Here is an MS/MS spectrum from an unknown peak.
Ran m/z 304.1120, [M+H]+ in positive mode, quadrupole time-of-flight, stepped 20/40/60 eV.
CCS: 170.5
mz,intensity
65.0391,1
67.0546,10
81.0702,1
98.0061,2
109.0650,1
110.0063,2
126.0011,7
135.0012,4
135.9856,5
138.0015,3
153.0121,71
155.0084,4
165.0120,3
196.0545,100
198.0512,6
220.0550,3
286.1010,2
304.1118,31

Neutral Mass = 303.1041
Formula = C15H17N3O2S
Groups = amide; thiophene; pyrimidine
Smiles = CN(Cc1nc2ccsc2c(=O)[nH]1)C(=O)CC1C=CCC1
